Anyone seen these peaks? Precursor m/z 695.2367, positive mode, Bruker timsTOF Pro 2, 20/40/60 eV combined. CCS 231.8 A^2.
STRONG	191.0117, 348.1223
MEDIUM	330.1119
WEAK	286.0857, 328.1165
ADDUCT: [2M+H]+
FORMULA: C16H17F4NO3
FRAGMENTS: 348.1223 C16H18F4NO3+, 191.0117 C8H3F4O+
RDBE: 7
GROUPS: carboxylic acid; amide; benzene ring; trifluoromethyl; aryl fluoride
SMILES: O=C(O)CC1CCCN(C(=O)c2ccc(F)cc2C(F)(F)F)CC1
NAME: 2-{1-[4-fluoro-2-(trifluoromethyl)benzoyl]azepan-4-yl}acetic acid
